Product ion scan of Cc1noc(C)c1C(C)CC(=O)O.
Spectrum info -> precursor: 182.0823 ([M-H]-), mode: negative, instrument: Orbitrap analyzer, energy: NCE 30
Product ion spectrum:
abundant (>30%):
95.0371 [C5H5NO-], 120.0813 [C8H10N-], 122.0605 [C7H8NO-], 182.0812 [C9H12NO3-]
less abundant (5-30%):
41.0028 [C2HO-], 71.0497 [C4H7O-], 96.0449 [C5H6NO-], 138.0918 [C8H12NO-]
